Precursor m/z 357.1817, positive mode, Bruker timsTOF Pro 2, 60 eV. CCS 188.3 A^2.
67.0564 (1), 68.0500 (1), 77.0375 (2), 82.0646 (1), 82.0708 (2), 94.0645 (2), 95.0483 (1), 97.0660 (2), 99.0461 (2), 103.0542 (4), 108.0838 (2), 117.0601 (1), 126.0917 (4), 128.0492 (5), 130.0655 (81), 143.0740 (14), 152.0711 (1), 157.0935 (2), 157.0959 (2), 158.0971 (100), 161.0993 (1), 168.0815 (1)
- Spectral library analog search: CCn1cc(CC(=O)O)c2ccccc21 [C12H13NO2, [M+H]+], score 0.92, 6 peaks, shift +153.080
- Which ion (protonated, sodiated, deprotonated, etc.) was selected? [M+H]+
- Neutral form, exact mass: 356.1736
- Formula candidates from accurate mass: C20H24N2O4 (+2.3 ppm), C10H25FN8O3S (-2.8 ppm), C25H24O2 (-9.0 ppm), C17H26ClFN4O (-9.8 ppm); 58 CHNOPSFCl formulas within 10 ppm
- What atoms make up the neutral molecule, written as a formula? C20H24N2O4
- Which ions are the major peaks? 158.0971 C11H12N+; 143.0740 C10H9N+; 130.0655 C9H8N+
- Name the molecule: (3aS,7aS)-2-[2-(1-ethyl-1H-indol-3-yl)acetyl]-octahydropyrano[3,4-c]pyrrole-7a-carboxylic acid
- Structural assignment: CCn1cc(CC(=O)N2CC3COCCC3(C(=O)O)C2)c2ccccc21
